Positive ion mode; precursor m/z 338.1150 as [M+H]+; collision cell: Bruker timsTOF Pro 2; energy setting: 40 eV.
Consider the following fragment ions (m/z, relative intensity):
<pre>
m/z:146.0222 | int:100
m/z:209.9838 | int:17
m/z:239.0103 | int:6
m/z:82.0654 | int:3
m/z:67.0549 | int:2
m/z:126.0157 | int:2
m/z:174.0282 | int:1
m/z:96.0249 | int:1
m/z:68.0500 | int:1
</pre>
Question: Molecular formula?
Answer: C13H18F3N3O2S
Question: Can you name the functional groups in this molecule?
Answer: tertiary amine; sulfonamide; pyridine; trifluoromethyl
Question: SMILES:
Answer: CN(C)C(CNS(=O)(=O)c1ccc(C(F)(F)F)nc1)C1CC1
